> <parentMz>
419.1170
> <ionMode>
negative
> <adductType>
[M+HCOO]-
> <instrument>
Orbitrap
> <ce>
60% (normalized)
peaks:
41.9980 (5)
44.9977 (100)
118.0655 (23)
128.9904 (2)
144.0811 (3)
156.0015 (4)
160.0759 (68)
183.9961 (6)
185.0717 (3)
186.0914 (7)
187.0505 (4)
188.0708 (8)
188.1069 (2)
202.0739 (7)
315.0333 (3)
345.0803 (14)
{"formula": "C20H20ClFN2O2", "smiles": "C1CCC1(C(=O)NCc1ccc(F)c(Cl)c1)c1ccc(NC(C)=O)cc1", "name": "N-[(3-CHLORO-4-FLUOROPHENYL)METHYL]-1-(4-ACETAMIDOPHENYL)CYCLOBUTANE-1-CARBOXAMIDE"}
